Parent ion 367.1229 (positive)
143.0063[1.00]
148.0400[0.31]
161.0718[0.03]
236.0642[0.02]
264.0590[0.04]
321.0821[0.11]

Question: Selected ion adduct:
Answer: [M+H]+
Question: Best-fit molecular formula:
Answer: C18H20ClFN2O3
Question: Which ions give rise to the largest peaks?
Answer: 321.0821 C16H15ClFN2O2+, 264.0590 C14H12ClFNO+, 143.0063 C7H5ClF+
Question: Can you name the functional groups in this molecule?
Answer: ester, amide, benzene ring, aryl fluoride, aryl chloride
Question: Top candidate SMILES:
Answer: CCOC(=O)c1[nH]c(C)c(C(=O)N(C)Cc2c(F)cccc2Cl)c1C
Question: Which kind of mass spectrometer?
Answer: Bruker timsTOF Pro 2
Question: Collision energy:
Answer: 40 eV
Question: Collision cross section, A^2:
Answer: 184.4
